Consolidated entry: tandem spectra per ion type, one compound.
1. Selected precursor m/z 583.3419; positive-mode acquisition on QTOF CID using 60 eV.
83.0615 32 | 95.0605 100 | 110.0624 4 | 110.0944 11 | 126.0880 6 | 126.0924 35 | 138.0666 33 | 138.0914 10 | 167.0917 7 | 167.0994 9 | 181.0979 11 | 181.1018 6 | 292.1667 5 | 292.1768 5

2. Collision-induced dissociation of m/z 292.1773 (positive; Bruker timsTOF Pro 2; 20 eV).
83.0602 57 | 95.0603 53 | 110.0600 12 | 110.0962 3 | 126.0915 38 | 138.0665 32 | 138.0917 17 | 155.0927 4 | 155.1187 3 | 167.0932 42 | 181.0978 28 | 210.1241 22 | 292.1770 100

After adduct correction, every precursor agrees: 291.1673 from 583.3419 as [2M+H]+; 291.1700 from 292.1773 as [M+H]+.
Question: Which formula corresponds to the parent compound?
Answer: C14H21N5O2
Question: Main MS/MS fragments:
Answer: from the [2M+H]+ precursor, 167.0917 C7H11N4O+; 126.0880 C5H10N4+; 110.0944 C7H12N+; 95.0605 C5H7N2+
Question: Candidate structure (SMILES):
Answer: CCc1noc(CC)c1CNC(=O)NCc1cnn(C)c1
